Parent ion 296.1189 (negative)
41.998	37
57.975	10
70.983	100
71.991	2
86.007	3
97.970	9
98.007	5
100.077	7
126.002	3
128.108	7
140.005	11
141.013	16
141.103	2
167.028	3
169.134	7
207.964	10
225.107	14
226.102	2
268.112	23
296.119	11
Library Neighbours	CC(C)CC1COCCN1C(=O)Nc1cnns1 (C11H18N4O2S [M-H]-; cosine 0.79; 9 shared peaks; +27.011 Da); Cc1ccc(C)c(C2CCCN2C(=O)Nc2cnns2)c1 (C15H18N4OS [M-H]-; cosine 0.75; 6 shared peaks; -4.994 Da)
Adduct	[M-H]-
Candidate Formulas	C12H19N5O2S (+0.8 ppm), C12H16F5N3 (-0.9 ppm), C20H15N3 (-1.4 ppm), C7H20ClN9S (+3.7 ppm); 14 CHNOPSFCl formulas within 5 ppm
Formula	C12H19N5O2S
Smiles	CC(C)(C)C(=O)N1CCN(C(=O)Nc2cnns2)CC1
Instrument	Orbitrap ID-X
Collision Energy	NCE 30
